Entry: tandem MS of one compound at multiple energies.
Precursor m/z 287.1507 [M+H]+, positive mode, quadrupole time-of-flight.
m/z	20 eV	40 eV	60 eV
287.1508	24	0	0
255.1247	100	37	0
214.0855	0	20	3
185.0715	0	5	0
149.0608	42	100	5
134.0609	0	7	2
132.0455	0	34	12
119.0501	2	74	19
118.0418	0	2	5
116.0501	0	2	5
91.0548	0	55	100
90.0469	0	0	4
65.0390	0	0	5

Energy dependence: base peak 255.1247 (C14H15N4O+) at low CE -> 91.0548 (C7H7+) at high CE.
Base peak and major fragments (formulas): 255.1247 C14H15N4O+; 149.0608 C9H9O2+; 132.0455 C8H6NO+; 119.0501 C8H7O+; 91.0548 C7H7+. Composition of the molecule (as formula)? C15H18N4O2. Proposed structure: COCc1ccccc1C(=O)Nc1nnc2n1CCCC2.
